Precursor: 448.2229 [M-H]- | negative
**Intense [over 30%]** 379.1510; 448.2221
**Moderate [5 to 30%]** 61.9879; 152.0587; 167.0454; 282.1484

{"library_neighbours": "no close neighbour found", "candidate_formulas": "C24H33F2N3OS (-2.4 ppm), C26H31N3O4 (-2.8 ppm), C14H37ClFN9S2 (+3.5 ppm), C29H33ClFN (+3.6 ppm); 58 CHNOPSFCl formulas within 5 ppm", "formula": "C26H31N3O4", "groups": "lactam; benzene ring; piperazine; pyrrolidine", "name": "Asperversiamide H", "smiles": "C=CC(C)(C)C1(CC2NC(=O)C3CCCN3C2=O)C(=O)Nc2cc3c(cc21)C=CC(C)(C)O3", "main_genus": "Aspergillus", "instrument": "Orbitrap ID-X", "collision_energy": "20% (normalized)"}
